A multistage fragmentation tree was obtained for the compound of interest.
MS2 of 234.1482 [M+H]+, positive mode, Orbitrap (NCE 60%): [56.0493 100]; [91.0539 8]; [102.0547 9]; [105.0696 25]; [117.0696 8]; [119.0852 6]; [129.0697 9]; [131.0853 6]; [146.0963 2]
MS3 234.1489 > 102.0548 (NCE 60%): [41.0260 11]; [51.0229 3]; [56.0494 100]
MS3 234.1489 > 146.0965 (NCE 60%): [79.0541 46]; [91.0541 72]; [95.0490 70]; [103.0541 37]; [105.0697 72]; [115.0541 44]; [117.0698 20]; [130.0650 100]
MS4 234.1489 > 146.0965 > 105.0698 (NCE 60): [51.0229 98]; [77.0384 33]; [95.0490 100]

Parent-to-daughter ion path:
C14H20NO2+ -(C10H12)-> C4H8NO2+
C14H20NO2+ -(C4H8O2)-> C10H12N+ -(C2H3N)-> C8H9+
formula	C14H19NO2
smiles	Cc1ccccc1C1CC(C)N(CC(=O)O)C1
